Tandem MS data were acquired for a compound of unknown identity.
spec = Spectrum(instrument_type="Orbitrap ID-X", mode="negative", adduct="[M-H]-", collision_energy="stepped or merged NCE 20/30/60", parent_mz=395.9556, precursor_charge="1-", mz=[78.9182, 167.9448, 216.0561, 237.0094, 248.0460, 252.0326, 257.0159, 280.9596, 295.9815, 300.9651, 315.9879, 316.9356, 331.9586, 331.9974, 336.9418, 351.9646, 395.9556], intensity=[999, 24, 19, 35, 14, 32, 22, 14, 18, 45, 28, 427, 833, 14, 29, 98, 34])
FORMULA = C15H10BrClFN3O2
SMILES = c1(Nc2ccc(Br)cc2Cl)c(C(=O)O)cc2c(ncn2C)c1F
